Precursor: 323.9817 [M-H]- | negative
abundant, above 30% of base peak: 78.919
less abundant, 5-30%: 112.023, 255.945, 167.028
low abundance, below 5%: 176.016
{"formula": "C12H12BrN3OS", "fragments": "167.028 C7H7N2OS-; 112.023 C5H6NS-; 78.919 Br-", "diagnostic_ions": "78.919 = bromide", "smiles": "Cc1nc(C)c(CNC(=O)c2cncc(Br)c2)s1", "instrument": "Bruker timsTOF Pro 2", "collision_energy": "40 eV", "ccs": "168.8"}
